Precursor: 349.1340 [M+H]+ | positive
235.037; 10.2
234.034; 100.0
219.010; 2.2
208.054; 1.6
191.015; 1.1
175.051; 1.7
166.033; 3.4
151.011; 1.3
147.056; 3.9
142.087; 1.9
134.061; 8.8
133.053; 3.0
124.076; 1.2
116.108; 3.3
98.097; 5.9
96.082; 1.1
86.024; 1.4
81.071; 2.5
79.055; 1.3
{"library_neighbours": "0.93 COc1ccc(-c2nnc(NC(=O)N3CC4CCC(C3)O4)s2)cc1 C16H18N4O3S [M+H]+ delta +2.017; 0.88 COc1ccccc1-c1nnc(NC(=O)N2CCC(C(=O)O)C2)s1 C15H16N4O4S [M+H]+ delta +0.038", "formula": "C16H20N4O3S", "name": "4-hydroxy-N-[5-(4-methoxyphenyl)-1,3,4-thiadiazol-2-yl]-3,3-dimethylpyrrolidine-1-carboxamide", "smiles": "COc1ccc(-c2nnc(NC(=O)N3CC(O)C(C)(C)C3)s2)cc1", "instrument": "Bruker timsTOF Pro 2", "collision_energy": "40 eV", "ccs": "188.5"}
